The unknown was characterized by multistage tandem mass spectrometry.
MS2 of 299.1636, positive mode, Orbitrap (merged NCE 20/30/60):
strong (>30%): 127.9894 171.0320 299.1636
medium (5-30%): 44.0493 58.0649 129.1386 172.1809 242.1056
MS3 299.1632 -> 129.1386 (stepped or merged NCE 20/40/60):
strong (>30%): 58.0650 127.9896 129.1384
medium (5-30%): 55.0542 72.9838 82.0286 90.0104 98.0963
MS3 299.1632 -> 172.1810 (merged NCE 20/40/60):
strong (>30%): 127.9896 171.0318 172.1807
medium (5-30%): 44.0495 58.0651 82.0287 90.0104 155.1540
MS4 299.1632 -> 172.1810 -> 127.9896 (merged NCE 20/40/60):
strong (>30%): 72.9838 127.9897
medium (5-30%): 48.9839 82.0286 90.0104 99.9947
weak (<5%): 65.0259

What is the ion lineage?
C14H24ClN4O+ -(C7H7ClN2O)-> C7H17N2+
C14H24ClN4O+ -(C5H2ClNO)-> C9H22N3+
1. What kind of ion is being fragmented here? [M+H]+
2. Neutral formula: C14H23ClN4O
3. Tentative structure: CN1CCN(CCNC(=O)c2cc(Cl)c[nH]2)CC1(C)C
